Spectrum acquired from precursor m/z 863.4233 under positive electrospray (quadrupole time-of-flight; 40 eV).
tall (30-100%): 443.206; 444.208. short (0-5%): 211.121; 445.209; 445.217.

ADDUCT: [2M+Na]+
NEUTRAL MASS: 420.2161
FORMULA: C24H28N4O3
FRAGMENTS: 443.206 C24H28N4NaO3+
SMILES: O=C(CN1C(=O)C2CCCCC2C1=O)NC1CCCc2c1cnn2Cc1ccccc1
